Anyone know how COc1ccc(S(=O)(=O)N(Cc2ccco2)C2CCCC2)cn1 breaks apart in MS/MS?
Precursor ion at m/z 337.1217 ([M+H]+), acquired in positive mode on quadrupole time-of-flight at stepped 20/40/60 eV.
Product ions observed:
strong (>30%): 81.034 109.053 164.107 189.033 337.122
medium (5-30%): 78.034 96.045 108.045 126.055 172.007 174.021 201.033 227.049 255.080 257.096 269.065
